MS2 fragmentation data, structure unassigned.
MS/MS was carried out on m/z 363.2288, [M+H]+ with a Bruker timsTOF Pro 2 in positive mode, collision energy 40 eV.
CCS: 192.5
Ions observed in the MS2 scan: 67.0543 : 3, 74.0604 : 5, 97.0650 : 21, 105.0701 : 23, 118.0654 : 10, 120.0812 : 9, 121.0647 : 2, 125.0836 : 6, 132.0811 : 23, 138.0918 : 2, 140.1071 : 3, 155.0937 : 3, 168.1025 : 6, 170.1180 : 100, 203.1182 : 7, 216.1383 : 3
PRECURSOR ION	C20H31N2O4+
FORMULA	C20H30N2O4
RDBE	7
GROUPS	amide; tertiary amine; benzene ring; morpholine
SMILES	C(=O)(CN1CCOC2(CCOCC2)C1)NCc1ccccc1COCC
